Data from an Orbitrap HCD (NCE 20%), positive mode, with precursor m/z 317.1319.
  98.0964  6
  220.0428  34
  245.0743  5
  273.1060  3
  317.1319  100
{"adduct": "[M+H]+", "formula": "C17H20N2O2S", "fragments": "273.1060 C15H17N2OS+, 245.0743 C13H13N2OS+, 98.0964 C6H12N+", "smiles": "Cc1ccccc1-c1nc(C(=O)N2CCOCC(C)C2)cs1"}
